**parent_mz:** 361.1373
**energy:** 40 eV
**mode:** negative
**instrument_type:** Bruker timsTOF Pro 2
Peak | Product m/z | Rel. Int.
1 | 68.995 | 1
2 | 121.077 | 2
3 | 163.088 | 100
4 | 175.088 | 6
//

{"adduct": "[M+HCOO]-", "neutral_mass": "316.1399", "candidate_formulas": "C15H19F3N2O2 (-2.4 ppm), C16H23F2O2P (-4.0 ppm), C10H17FN8O3 (-5.3 ppm), C11H21N6O3P (-6.9 ppm); 41 CHNOPSFCl formulas within 10 ppm", "formula": "C15H19F3N2O2", "smiles": "c1(NC(C)=O)ccccc1CN1CCC(O)(C(F)(F)F)CC1"}
